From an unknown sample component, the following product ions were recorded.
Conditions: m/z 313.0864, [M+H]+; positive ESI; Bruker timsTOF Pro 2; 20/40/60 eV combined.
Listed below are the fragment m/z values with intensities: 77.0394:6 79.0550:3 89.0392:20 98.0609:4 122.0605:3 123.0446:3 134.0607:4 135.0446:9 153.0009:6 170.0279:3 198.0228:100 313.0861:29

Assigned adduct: [M+H]+. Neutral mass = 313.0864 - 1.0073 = 312.0791 Da.
68 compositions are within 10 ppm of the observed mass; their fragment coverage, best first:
C13H16N2O5S +3.6 ppm, 93%
C11H10F2N6O3 +2.8 ppm, 89%
C12H14FN4O3P +1.2 ppm, 32%
Looks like C13H16N2O5S is the answer: fragments fit, +3.6 ppm, RDBE 7.
Assigned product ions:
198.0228 C8H8NO3S+, loss of C5H9NO2
170.0279 C7H8NO2S+, loss of C6H9NO3
153.0009 C7H5O2S+, loss of C6H12N2O3
134.0607 C8H8NO+, loss of C5H9NO4S
98.0609 C5H8NO+, loss of C8H9NO4S
89.0392 C7H5+, loss of C6H12N2O5S
77.0394 C6H5+, loss of C7H12N2O5S; phenyl
Likely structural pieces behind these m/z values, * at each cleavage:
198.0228 *C(=O)c1ccc(S(N)(=O)=O)c(C)c1
170.0279 *c1ccc(S(N)(=O)=O)c(C)c1
153.0009 *c1ccc(S(*)(=O)=O)c(C)c1
89.0392 *c1ccc(*)c(C)c1
Assigned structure OC(=O)C1CCN(C(=O)c2ccc(S(N)(=O)=O)c(C)c2)C1; molecular formula C13H16N2O5S.
